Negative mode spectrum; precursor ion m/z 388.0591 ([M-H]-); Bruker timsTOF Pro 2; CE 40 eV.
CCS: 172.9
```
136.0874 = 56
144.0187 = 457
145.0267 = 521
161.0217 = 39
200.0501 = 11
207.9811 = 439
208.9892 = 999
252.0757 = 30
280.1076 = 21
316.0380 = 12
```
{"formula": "C15H14F3N3O4S", "groups": "carboxylic acid, sulfonamide, benzene ring, pyrazole, trifluoromethyl", "smiles": "O=C(O)c1ccc(S(=O)(=O)Nc2cc3n(n2)CCCC3)cc1C(F)(F)F"}
